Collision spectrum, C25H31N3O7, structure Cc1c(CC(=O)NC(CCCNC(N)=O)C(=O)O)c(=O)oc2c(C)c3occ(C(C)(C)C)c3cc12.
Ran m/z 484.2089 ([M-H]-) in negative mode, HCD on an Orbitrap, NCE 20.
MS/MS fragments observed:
131.0815 252 C5H11N2O2-
174.0871 999 C6H12N3O3-
441.2017 329 C24H29N2O6-
484.2068 314 C25H30N3O7-
